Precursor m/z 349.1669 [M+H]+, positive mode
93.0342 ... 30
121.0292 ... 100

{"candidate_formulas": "C13H25F4N2O2P (+1.9 ppm), C20H20N4O2 (+2.9 ppm), C16H28O6S (-3.0 ppm), C17H30ClO3P (-7.1 ppm); 60 CHNOPSFCl formulas within 10 ppm", "formula": "C20H20N4O2", "fragments": "121.0292 C7H5O2+, 93.0342 C6H5O+", "rdbe": "13", "smiles": "Cn1cnnc1-c1ccccc1NC(=O)c1ccc(OCC2CC2)cc1", "instrument": "Bruker timsTOF Pro 2", "collision_energy": "60 eV", "ccs": "190.7"}
